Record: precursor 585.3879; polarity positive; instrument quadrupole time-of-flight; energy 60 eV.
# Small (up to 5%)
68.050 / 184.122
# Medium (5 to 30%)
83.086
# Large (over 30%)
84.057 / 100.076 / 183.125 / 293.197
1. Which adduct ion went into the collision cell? [2M+H]+
2. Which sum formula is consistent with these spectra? C15H24N4O2
3. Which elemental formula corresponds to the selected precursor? C30H49N8O4+
4. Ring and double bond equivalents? 6
5. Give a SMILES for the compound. COC1CC(c2nncn2C)N(C(=O)C2CCCCC2)C1
